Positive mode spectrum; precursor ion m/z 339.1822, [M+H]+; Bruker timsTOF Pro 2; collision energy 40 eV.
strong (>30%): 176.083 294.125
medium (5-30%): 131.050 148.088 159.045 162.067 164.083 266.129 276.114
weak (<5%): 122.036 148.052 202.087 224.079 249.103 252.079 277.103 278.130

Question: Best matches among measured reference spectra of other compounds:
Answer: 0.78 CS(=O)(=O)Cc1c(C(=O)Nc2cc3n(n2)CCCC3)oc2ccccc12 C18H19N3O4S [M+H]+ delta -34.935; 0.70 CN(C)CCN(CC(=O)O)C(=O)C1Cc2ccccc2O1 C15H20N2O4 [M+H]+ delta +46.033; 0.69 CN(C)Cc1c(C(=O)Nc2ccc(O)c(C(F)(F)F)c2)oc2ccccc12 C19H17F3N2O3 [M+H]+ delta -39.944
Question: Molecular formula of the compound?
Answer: C19H22N4O2
Question: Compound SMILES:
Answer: CN(C)Cc1c(C(=O)Nc2cc3n(n2)CCCC3)oc2ccccc12
